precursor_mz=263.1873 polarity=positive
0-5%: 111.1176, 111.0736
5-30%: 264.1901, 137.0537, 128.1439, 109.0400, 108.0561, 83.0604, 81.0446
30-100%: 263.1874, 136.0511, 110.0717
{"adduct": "[M+H]+", "formula": "C14H22N4O", "fragments": "136.0511 C6H6N3O+, 110.0717 C5H8N3+, 83.0604 C4H7N2+", "groups": "urea; pyrimidine", "name": "1-(cycloheptylmethyl)-3-(2-methylpyrimidin-5-yl)urea", "smiles": "Cc1ncc(NC(=O)NCC2CCCCCC2)cn1", "instrument": "Bruker timsTOF Pro 2", "collision_energy": "stepped 20/40/60 eV", "ccs": "174.2"}
